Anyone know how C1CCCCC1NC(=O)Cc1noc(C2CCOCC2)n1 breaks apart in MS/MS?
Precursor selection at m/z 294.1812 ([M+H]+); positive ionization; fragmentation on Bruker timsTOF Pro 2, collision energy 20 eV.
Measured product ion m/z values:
[212.103, 999] [294.182, 702] [195.077, 328] [169.098, 108] [194.093, 38]
[100.052, 22] [113.060, 22] [83.087, 20]
CCS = 178.7
